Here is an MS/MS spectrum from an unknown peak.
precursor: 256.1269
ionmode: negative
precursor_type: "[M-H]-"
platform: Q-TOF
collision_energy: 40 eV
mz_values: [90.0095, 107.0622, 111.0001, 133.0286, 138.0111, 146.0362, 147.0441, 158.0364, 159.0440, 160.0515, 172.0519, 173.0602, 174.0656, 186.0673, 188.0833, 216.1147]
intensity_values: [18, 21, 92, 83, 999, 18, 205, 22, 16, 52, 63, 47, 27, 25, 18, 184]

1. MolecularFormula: C12H17F2N3O
2. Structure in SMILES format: O=C(c1c[nH]nc1C(F)F)N1CCCCCCC1
